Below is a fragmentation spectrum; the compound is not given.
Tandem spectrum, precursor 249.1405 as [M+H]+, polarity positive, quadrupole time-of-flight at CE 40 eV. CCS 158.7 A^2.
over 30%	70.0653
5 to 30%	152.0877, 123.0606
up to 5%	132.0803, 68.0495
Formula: C14H17FN2O
Smiles: O=C(C1CCCN1)N1CCc2cc(F)ccc2C1
